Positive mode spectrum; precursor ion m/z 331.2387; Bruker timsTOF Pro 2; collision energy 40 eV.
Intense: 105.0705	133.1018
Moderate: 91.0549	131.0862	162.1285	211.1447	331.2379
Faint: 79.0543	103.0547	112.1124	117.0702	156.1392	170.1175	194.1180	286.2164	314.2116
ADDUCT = [M+H]+
FORMULA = C20H30N2O2
SMILES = CCc1ccccc1CCN1CCC(C2OCCC2C(N)=O)CC1
NAME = (2R,3S)-2-{1-[2-(2-ethylphenyl)ethyl]piperidin-4-yl}oxolane-3-carboxamide
